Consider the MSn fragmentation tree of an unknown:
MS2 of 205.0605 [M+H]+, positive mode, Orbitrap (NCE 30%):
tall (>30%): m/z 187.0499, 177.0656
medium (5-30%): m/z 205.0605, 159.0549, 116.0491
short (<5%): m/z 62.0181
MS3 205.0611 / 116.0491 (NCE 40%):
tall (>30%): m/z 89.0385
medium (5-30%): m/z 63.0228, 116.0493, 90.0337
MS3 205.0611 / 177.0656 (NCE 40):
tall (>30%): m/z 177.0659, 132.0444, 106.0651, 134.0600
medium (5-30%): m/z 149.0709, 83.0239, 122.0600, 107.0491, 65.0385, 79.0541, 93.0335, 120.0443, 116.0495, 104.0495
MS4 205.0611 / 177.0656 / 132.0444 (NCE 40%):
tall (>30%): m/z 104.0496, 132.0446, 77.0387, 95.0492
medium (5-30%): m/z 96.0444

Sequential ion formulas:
C10H9N2O3+, minus CO gives C9H9N2O2+, minus CH3NO gives C8H6NO+
Molecular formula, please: C10H8N2O3
Inferred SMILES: c1ccc(C(=O)O)cc1-n1cc[nH]c1=O
